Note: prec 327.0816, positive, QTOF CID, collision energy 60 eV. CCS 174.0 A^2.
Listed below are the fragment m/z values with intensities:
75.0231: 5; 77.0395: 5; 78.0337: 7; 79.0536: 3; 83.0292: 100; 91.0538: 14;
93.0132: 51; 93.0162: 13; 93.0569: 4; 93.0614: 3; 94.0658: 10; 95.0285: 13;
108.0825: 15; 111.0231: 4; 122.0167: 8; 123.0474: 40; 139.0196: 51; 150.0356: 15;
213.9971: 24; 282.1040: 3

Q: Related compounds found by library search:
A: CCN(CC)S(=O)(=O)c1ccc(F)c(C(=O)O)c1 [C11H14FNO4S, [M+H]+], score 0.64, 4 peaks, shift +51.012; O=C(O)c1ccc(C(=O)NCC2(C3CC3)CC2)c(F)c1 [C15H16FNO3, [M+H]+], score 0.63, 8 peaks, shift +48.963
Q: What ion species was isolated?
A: [M+H]+
Q: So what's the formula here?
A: C14H15FN2O4S
Q: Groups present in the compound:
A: carboxylic acid, nitrile, sulfonamide, benzene ring, aryl fluoride
Q: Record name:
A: 4-[(2-cyanoethyl)(cyclopropylmethyl)sulfamoyl]-3-fluorobenzoic acid
Q: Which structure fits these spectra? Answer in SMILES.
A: N#CCCN(CC1CC1)S(=O)(=O)c1ccc(C(=O)O)cc1F
